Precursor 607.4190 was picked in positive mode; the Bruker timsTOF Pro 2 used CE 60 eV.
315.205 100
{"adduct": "[2M+Na]+", "formula": "C17H28N2O2", "precursor_ion": "C34H56N4NaO4+", "fragments": "315.205 C17H28N2NaO2+"}
